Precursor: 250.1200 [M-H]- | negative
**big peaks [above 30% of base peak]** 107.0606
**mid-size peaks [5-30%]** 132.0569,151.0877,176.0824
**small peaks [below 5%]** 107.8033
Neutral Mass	251.1270
Formula	C12H17N3O3
Fragments	176.0824 C9H10N3O-; 151.0877 C8H11N2O-; 107.0606 C6H7N2-
Rdbe	6
Smiles	C1OCC1NC(=O)c1n[nH]c2c1CC(C)OC2C
Instrument	Bruker timsTOF Pro 2
Collision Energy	40 eV
